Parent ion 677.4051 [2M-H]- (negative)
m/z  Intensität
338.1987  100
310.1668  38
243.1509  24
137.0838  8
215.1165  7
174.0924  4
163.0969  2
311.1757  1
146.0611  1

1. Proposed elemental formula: C19H25N5O
2. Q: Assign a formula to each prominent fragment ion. 338.1987 C19H24N5O-; 310.1668 C17H20N5O-; 243.1509 C15H19N2O-; 174.0924 C11H12NO-; 137.0838 C6H9N4-
3. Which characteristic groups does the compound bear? amide, tertiary amine, benzene ring, piperazine
4. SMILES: Cc1nc(CN2CCN(C(=O)c3ccc(C4CCC4)cc3)CC2)n[nH]1
5. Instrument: Bruker timsTOF Pro 2
6. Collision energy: 60 eV
7. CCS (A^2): 260.1
